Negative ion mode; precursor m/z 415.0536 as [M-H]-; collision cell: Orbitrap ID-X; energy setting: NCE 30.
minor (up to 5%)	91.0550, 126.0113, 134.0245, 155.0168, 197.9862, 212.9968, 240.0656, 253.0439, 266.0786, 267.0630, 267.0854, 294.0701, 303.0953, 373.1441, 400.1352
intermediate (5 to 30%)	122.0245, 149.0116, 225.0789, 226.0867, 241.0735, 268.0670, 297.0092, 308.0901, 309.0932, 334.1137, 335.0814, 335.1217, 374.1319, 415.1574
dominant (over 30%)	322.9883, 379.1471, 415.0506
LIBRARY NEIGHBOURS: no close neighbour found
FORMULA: C20H17ClN2O4S
FRAGMENTS: 309.0932 C19H16ClNO-, 91.0550 C7H7-
